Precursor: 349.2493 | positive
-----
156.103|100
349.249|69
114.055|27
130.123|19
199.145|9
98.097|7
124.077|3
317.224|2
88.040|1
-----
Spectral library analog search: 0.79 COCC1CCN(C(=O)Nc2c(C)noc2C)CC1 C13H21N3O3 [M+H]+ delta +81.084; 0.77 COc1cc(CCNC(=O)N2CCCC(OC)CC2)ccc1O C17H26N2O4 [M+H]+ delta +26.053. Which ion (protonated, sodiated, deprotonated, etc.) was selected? [M+H]+. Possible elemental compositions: C20H32N2O3 (+2.1 ppm), C18H37O4P (-2.6 ppm), C18H34F2N2S (+2.7 ppm), C13H29FN8O2 (+6.5 ppm); 17 CHNOPSFCl formulas within 10 ppm. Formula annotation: C20H32N2O3. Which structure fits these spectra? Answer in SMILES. COC1CCN(C(=O)NCCOc2ccc(C(C)(C)C)cc2)C(C)C1. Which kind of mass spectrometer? Bruker timsTOF Pro 2. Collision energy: 20 eV. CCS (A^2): 198.9.
